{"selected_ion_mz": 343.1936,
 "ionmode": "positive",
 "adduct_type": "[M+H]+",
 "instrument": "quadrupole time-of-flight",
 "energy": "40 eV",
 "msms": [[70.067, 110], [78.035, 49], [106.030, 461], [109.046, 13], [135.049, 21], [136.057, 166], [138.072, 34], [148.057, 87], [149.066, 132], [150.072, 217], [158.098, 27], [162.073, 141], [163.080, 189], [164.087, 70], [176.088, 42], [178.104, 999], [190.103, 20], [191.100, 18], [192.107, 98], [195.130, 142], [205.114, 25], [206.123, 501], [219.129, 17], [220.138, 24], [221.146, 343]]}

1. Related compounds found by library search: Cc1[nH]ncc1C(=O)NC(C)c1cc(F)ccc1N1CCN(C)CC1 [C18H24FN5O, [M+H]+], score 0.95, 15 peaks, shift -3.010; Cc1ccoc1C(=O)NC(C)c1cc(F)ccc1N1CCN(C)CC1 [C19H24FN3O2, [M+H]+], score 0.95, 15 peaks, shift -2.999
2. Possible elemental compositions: C19H23FN4O (+2.1 ppm), C9H24F2N10S (-3.2 ppm), C9H21F3N10O (+3.3 ppm), C17H33Cl2FO (-8.6 ppm), C9H27ClN10S (+9.9 ppm); 42 CHNOPSFCl formulas within 10 ppm
3. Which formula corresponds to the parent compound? C19H23FN4O
4. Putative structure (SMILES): c1cnccc1C(=O)NC(C)c1cc(F)ccc1N1CCN(C)CC1
